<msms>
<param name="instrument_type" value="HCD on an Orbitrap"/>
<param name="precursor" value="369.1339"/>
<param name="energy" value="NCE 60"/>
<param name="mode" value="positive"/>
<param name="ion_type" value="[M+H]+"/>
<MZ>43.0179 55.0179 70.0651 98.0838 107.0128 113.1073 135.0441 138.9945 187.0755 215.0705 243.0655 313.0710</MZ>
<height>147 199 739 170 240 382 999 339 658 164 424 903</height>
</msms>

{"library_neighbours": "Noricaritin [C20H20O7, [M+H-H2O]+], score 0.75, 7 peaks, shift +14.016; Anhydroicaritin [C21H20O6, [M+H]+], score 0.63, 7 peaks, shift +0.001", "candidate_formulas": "C21H20O6 (+1.7 ppm), C15H13FN10O (+2.3 ppm), C8H23Cl2FN8O3 (+3.3 ppm); 51 CHNOPSFCl formulas within 5 ppm", "formula": "C21H20O6", "precursor_ion": "C21H21O6+", "np_class": "Shikimates and Phenylpropanoids / Flavonoids / Flavonols", "name": "Icaritin", "smiles": "c12oc(-c3ccc(OC)cc3)c(O)c(=O)c1c(O)cc(O)c2CC=C(C)C", "reported_from": "Epimedium wushanense, Epimedium diphyllum, Epimedium acuminatum"}
